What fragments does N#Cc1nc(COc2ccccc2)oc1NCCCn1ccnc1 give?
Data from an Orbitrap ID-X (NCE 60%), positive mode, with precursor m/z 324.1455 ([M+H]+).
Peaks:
{54.034, 13.8} (C3H4N+), {68.037, 19.3} (C3H4N2+), {69.044, 15.2} (C3H5N2+), {81.044, 8.6} (C4H5N2+), {82.052, 100.0} (C4H6N2+), {95.060, 4.4} (C5H7N2+), {96.068, 15.9} (C5H8N2+), {109.076, 33.9} (C6H9N2+), {110.084, 6.0} (C6H10N2+), {134.035, 9.0} (C6H4N3O+), {135.043, 4.6} (C6H5N3O+), {135.079, 4.1} (C7H9N3+), {136.087, 4.1} (C7H10N3+), {152.082, 3.9} (C7H10N3O+), {162.066, 13.4} (C8H8N3O+), {163.074, 12.4} (C8H9N3O+).
